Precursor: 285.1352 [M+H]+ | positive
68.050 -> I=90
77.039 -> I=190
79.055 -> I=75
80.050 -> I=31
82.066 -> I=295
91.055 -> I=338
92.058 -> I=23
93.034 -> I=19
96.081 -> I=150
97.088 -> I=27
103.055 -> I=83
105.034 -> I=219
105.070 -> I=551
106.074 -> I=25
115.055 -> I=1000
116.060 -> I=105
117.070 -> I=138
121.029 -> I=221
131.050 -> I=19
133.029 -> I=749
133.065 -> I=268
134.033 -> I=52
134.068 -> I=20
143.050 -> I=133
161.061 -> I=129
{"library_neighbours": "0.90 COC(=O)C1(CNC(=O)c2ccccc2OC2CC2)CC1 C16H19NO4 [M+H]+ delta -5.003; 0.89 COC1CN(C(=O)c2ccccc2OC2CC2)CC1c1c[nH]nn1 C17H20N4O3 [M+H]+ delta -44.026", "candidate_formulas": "C7H18ClFN8O (+1.1 ppm), C15H16N4O2 (+2.1 ppm), C12H20ClF3N2 (+4.3 ppm), C11H22ClFN2O3 (-8.4 ppm); 25 CHNOPSFCl formulas within 10 ppm", "formula": "C15H16N4O2", "fragments": "133.065 C9H9O+; 133.029 C8H5O2+; 115.055 C9H7+; 105.070 C8H9+; 91.055 C7H7+", "smiles": "O=C(c1ccccc1OC1CC1)N1CC(n2ccnn2)C1", "instrument": "Bruker timsTOF Pro 2", "collision_energy": "40 eV", "ccs": "164.8"}
